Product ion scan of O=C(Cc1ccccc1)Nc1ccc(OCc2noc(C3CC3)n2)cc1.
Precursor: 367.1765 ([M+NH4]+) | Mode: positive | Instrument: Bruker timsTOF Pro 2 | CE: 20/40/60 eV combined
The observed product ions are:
# HIGH (30-100%)
282.126 [C16H16N3O2+],350.151 [C20H20N3O3+],164.082 [C8H10N3O+]
# MID (5-30%)
91.055 [C7H7+],94.066 [C6H8N+],241.097,92.051 [C6H6N+],232.108 [C12H14N3O2+],95.062 [C5H7N2+],134.071,136.089,119.060
Ion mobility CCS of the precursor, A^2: 268.8
